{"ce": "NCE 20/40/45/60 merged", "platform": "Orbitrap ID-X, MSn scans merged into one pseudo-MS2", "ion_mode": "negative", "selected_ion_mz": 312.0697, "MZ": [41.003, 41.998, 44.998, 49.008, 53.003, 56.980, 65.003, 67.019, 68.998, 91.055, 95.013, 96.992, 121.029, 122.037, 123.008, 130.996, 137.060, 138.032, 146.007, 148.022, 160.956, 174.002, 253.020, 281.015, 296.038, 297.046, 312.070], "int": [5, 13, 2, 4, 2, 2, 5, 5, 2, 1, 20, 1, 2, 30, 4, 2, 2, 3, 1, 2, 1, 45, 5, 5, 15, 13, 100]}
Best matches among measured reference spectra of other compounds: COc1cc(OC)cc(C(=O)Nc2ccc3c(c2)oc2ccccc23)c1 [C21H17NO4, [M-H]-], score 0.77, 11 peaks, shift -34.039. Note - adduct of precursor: [M-H]-. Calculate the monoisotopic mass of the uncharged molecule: 313.0773. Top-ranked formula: C17H15NO3S. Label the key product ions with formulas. 296.038 C16H10NO3S-; 174.002 C9H4NOS-; 122.037 C7H6O2-. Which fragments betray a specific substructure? 41.998 = cyanate. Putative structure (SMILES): C(=O)(Nc1ccc2sccc2c1)c1cc(OC)cc(OC)c1.
